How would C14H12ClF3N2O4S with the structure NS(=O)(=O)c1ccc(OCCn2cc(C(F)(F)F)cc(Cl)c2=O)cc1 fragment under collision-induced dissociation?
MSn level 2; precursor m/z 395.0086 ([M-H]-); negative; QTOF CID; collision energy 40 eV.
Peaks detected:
Peak m/z	intensity
77.966	25
77.968	54
93.035	98
107.038	999
170.999	290
172.007	376
195.978	619
